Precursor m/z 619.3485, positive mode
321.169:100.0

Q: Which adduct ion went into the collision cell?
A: [2M+Na]+
Q: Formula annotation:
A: C17H22N4O
Q: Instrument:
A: Bruker timsTOF Pro 2
Q: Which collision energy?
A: 20 eV
Q: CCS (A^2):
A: 272.1
